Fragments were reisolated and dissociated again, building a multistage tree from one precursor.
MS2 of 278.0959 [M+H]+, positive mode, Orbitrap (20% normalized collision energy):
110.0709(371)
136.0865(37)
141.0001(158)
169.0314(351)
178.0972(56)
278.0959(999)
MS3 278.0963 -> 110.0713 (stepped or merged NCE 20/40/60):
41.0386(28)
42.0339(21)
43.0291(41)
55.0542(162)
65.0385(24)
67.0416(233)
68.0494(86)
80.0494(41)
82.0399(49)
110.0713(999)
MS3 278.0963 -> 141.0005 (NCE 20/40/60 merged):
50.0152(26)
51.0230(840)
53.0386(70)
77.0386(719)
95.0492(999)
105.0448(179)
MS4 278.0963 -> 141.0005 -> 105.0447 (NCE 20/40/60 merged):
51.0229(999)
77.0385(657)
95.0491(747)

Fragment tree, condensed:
C13H16N3O2S+ -(C8H8O2S)-> C5H8N3+
C13H16N3O2S+ -(C7H11N3)-> C6H5O2S+
Molecular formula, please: C13H15N3O2S
Annotated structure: O=S(=O)(CCn1cc(C2CC2)nn1)c1ccccc1
